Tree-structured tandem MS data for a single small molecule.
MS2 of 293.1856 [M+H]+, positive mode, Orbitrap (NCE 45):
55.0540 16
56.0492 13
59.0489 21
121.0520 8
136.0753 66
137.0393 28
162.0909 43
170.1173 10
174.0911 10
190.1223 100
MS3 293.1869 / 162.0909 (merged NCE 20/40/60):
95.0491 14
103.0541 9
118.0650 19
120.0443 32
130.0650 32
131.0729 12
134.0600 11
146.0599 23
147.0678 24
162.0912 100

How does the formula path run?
C16H25N2O3+, minus C6H13NO2 gives C10H12NO+
FORMULA	C16H24N2O3
SMILES	COc1ccccc1N1CCC(NC(=O)C(C)OC)CC1
